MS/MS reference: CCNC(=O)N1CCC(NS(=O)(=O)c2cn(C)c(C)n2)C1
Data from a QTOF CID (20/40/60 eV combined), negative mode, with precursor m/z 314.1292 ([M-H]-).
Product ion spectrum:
(314.1296 0.03) <C12H20N5O3S->|(243.0927 1.00) <C9H15N4O2S->|(241.0766 0.02) <C9H13N4O2S->|(174.0343 0.16) <C5H8N3O2S->|(159.0231 0.07) <C5H7N2O2S->|(95.0620 0.03) <C5H7N2->
